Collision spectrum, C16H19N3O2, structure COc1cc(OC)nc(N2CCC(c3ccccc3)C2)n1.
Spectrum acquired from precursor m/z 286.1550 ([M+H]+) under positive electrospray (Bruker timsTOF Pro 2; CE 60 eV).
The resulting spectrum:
> 30 %: [166.062, 139.051, 91.055, 69.046]
5–30 %: [168.077, 116.062, 115.055, 83.025]
